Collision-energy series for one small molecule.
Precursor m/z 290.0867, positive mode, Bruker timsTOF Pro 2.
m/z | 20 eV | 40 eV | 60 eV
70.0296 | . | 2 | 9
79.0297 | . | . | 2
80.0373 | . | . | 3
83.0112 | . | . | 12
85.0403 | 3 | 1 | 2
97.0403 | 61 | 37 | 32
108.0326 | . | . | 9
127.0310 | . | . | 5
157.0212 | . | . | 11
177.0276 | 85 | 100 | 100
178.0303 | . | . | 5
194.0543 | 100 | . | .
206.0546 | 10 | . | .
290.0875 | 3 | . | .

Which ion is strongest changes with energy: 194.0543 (C6H7F3N3O+) at the low end, 177.0276 (C6H4F3N2O+) at the high end.
{"adduct": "[M+H]+", "fragments": "194.0543 C6H7F3N3O+, 177.0276 C6H4F3N2O+, 157.0212 C6H3F2N2O+, 83.0112 C2H2F3+", "formula": "C10H10F3N5O2", "smiles": "O=C(NCc1c[nH]c(=O)[nH]1)c1ccn(CC(F)(F)F)n1"}
